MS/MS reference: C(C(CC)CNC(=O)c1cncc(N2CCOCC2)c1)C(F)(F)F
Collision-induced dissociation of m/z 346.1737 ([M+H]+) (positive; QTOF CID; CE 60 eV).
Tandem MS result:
[164.095]=1.00; [120.069]=0.24; [80.050]=0.24 = C5H6N+; [107.061]=0.23; [133.077]=0.22; [163.087]=0.21; [94.066]=0.21 = C6H8N+; [119.061]=0.20; [86.060]=0.17 = C4H8NO+; [121.077]=0.16; [92.050]=0.15; [135.056]=0.13
Ion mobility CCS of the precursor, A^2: 183.5
